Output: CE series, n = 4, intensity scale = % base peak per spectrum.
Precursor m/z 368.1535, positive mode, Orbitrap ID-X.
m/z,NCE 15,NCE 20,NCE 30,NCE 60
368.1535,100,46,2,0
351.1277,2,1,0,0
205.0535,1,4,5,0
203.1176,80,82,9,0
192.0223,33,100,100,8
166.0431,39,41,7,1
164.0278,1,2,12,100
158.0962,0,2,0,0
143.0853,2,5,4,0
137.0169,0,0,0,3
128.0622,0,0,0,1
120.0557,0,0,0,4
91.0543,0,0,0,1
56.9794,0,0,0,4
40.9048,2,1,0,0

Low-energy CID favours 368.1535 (C19H22N5OS+), whereas high-energy CID favours 164.0278 (C7H6N3S+).
1. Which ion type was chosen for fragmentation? [M+H]+
2. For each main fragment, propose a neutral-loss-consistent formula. 203.1176 C12H15N2O+; 192.0223 C8H6N3OS+; 166.0431 C7H8N3S+; 164.0278 C7H6N3S+
3. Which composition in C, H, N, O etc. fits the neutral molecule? C19H21N5OS
4. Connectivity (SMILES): Cn1cc(-c2ncc(C(=O)N3CC(CN)C(c4ccccc4)C3)s2)cn1
